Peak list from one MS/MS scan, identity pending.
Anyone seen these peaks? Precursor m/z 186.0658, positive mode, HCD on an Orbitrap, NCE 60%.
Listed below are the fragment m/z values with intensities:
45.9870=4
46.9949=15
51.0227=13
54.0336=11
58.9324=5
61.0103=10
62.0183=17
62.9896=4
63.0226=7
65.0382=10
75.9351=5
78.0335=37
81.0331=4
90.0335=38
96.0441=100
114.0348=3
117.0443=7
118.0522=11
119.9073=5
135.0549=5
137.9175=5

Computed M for [M+H-H2O]+: 186.0658 + 17.0033 = 203.0691
The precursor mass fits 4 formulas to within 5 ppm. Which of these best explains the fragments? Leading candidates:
C10H9N3O2 -1.9 ppm, 77%
C5H9F4N3O +4.5 ppm, 4%
Given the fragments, C10H9N3O2 is the most plausible formula (-1.9 ppm; RDBE 8).
Fragment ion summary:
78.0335 C5H4N+, loss of C5H4N2O
63.0226 C5H3+, loss of C5H5N3O
Compound: Cc1cc(C(=O)O)nn1-c1ccccn1; Formula: C10H9N3O2
